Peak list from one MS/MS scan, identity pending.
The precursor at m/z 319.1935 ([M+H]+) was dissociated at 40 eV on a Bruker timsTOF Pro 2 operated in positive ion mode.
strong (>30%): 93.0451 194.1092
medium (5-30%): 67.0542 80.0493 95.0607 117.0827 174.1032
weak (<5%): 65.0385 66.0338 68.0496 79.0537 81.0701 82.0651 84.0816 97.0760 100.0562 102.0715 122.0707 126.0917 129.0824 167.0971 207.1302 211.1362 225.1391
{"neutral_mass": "318.1856", "fragments": "194.1092 C10H13FN3+; 117.0827 C5H10FN2+; 95.0607 C5H7N2+; 93.0451 C5H5N2+; 82.0651 C5H8N+; 80.0493 C5H6N+; 67.0542 C5H7+; 66.0338 C4H4N+", "formula": "C17H23FN4O", "groups": "amide; tertiary amine; pyrrolidine; pyrimidine", "smiles": "O=C(CC1C=CCC1)NCC1CC(F)CN1Cc1cncnc1"}
